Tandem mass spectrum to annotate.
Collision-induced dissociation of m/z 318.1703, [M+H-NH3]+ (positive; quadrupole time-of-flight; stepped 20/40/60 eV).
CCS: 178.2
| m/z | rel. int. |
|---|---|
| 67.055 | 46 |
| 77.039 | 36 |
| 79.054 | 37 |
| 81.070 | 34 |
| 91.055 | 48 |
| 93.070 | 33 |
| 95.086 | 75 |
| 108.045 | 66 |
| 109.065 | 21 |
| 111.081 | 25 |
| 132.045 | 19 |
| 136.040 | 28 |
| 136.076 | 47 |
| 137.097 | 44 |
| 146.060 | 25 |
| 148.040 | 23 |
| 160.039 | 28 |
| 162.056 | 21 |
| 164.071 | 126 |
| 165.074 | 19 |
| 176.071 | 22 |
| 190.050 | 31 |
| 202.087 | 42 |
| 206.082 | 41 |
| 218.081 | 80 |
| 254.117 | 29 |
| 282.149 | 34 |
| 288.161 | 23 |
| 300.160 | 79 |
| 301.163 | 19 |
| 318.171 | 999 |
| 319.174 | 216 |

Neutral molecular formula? C18H26N2O4. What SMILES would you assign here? CCOc1ccc(NC(=O)CCCC2CCOCC2)c(C(N)=O)c1.
